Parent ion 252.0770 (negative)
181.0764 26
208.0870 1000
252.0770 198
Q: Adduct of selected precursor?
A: [M-H]-
Q: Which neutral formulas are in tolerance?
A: C11H15ClF3N (-0.9 ppm), C9H11F4N3O (+1.8 ppm), C7H8FN9O (+2.7 ppm), C14H11N3O2 (-3.4 ppm), C6H13ClFN7O (-4.5 ppm); 7 CHNOPSFCl formulas within 5 ppm
Q: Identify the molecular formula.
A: C14H11N3O2
Q: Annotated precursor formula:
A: C14H10N3O2-
Q: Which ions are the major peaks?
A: 208.0870 C13H10N3-
Q: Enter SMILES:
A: O=C(O)c1c[nH]cc1-c1cnn(-c2ccccc2)c1
Q: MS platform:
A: Orbitrap ID-X
Q: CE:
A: 15% (normalized)
